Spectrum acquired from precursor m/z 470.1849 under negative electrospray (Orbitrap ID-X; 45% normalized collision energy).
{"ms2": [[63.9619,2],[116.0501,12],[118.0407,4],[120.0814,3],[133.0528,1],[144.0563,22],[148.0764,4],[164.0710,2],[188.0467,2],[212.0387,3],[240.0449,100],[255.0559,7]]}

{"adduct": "[M-H]-", "candidate_formulas": "C19H22F5N9 (+0.7 ppm), C20H31Cl2N7O2 (+1.2 ppm), C23H29N5O4S (-3.9 ppm); 105 CHNOPSFCl formulas within 5 ppm", "formula": "C23H29N5O4S", "precursor_ion": "C23H28N5O4S-", "rdbe": "12", "groups": "amide, methoxy, sulfonamide, benzene ring, piperidine", "smiles": "CCc1ccccc1NC(=O)C1CCCCN1S(=O)(=O)c1ccc2c(c1)nnn2CCOC"}
